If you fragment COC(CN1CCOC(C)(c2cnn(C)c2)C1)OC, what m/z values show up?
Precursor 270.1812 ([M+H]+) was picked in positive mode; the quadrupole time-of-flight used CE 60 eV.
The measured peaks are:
> 30 % at m/z 160.088 [C9H10N3+]; 123.056 [C6H7N2O+]; 109.076 [C6H9N2+]; 107.060 [C6H7N2+]; 105.045 [C6H5N2+]; 95.061 [C5H7N2+]; 94.066 [C6H8N+]; 80.050 [C5H6N+].
5–30 % at m/z 147.079; 134.072 [C7H8N3+]; 133.076 [C8H9N2+]; 131.062 [C8H7N2+]; 121.077 [C7H9N2+]; 119.061 [C7H7N2+]; 108.069 [C6H8N2+]; 106.052 [C6H6N2+]; 93.058 [C6H7N+]; 93.046 [C5H5N2+]; 77.040; 68.051 [C4H6N+].
